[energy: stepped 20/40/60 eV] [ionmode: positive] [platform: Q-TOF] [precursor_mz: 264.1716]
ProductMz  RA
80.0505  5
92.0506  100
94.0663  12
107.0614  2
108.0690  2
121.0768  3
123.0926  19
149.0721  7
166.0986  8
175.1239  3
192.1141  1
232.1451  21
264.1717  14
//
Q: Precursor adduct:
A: [M+H]+
Q: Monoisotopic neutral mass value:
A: 263.1634
Q: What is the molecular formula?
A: C14H21N3O2
Q: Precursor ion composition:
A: C14H22N3O2+
Q: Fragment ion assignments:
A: 232.1451 C13H18N3O+; 166.0986 C8H12N3O+; 123.0926 C7H11N2+; 94.0663 C6H8N+; 92.0506 C6H6N+
Q: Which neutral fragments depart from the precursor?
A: CH4O (methanol) to 232.1451
Q: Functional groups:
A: methoxy, urea, pyridine
Q: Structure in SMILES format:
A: COCC1CCC1NC(=O)N(C)Cc1cccnc1
